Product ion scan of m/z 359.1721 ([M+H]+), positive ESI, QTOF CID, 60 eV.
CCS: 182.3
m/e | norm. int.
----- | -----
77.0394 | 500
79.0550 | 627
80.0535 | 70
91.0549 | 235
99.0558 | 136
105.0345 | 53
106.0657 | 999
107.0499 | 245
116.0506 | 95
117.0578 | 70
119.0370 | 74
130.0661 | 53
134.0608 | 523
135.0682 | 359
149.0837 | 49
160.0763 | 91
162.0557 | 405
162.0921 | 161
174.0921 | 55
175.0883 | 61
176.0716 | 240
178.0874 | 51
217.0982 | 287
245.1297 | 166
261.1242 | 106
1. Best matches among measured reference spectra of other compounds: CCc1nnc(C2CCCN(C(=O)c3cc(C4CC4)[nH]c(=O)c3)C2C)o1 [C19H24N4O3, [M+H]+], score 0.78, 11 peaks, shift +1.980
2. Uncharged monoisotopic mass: 358.1641
3. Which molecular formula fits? C18H22N4O4
4. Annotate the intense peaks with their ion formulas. 217.0982 C12H13N2O2+, 176.0716 C10H10NO2+, 162.0557 C9H8NO2+, 134.0608 C8H8NO+, 106.0657 C7H8N+
5. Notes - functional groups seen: amide; pyridine; pyrazole
6. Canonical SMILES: CN(C(=O)c1cc(C2CC2)[nH]c(=O)c1)C1COCC1Oc1cnn(C)c1
